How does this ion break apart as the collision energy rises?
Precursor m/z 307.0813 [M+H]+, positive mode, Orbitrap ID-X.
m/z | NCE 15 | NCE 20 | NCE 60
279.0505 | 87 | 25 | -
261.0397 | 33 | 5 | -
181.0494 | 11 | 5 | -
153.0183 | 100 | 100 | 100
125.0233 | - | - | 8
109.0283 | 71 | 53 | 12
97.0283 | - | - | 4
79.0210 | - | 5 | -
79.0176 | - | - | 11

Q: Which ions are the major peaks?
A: 279.0505 C13H11O7+, 261.0397 C13H9O6+, 181.0494 C9H9O4+, 153.0183 C7H5O4+, 109.0283 C6H5O2+, 79.0176 C5H3O+
Q: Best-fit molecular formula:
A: C15H14O7
Q: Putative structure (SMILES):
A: CCOC(=O)c1ccc(CC(=O)c2ccc(O)c(O)c2O)o1
